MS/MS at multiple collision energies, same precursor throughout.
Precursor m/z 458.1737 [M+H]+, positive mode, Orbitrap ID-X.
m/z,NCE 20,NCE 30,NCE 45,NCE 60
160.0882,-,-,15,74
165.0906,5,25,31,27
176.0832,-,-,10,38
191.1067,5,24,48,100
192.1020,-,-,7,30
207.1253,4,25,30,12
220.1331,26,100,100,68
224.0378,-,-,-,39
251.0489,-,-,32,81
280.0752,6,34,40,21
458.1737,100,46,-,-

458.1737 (C23H28N3O5S+) rules the low-energy spectrum, and 191.1067 (C12H15O2+) rules the high-energy one.
Dominant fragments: 280.0752 C12H14N3O3S+; 220.1331 C13H18NO2+; 207.1253 C12H17NO2+; 192.1020 C11H14NO2+; 191.1067 C12H15O2+; 176.0832 C11H12O2+; 165.0906 C10H13O2+; 160.0882 C11H12O+. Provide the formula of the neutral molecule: C23H27N3O5S. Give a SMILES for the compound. CCOC(=O)c1sc2nc(CN3CCc4cc(OC)c(OC)cc4C3C)[nH]c(=O)c2c1C.
